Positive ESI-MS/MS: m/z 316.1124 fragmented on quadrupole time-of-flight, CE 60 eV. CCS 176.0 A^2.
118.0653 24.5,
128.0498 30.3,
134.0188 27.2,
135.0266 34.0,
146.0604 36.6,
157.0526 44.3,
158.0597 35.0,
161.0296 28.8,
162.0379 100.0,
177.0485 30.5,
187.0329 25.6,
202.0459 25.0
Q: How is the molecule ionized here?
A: [M+H]+
Q: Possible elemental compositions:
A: C16H17N3O2S (+3.1 ppm), C14H19FNO4P (+4.9 ppm), C13H15F2N3O4 (+6.5 ppm), C13H13N7O3 (-9.1 ppm); 48 CHNOPSFCl formulas within 10 ppm
Q: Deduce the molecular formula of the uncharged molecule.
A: C16H17N3O2S
Q: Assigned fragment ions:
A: 187.0329 C10H7N2S+; 161.0296 C9H7NS+
Q: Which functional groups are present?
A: lactam, benzene ring, thiazole
Q: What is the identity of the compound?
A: 5-(2-{[(oxolan-2-yl)methyl]amino}-1,3-thiazol-4-yl)-2,3-dihydro-1H-indol-2-one
Q: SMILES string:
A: O=C1Cc2cc(-c3csc(NCC4CCCO4)n3)ccc2N1
